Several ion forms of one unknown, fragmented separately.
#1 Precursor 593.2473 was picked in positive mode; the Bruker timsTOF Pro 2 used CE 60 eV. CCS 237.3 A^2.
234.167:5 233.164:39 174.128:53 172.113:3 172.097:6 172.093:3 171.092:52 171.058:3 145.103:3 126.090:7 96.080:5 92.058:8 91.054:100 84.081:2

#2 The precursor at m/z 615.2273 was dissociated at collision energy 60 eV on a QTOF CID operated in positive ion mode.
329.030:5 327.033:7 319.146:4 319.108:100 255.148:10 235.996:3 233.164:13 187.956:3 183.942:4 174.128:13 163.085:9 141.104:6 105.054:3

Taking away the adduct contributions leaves 296.1200 from 593.2473 as [2M+H]+; 296.1190 from 615.2273 as [2M+Na]+.
Formula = C14H20N2O3S
Fragments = from the [2M+Na]+ precursor, 319.108 C14H20N2NaO3S+; 163.085 C7H12N2NaO+; 141.104 C7H13N2O+
Smiles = CC(=O)NC1CCCN(S(=O)(=O)Cc2ccccc2)C1
